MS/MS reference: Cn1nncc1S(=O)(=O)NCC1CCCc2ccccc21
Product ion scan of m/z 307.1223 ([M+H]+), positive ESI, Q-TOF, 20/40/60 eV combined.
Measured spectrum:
307.1228;100|163.0287;88|
145.1016;65|117.0701;29|
91.0546;21|105.0702;13|
115.0545;13|130.0777;11
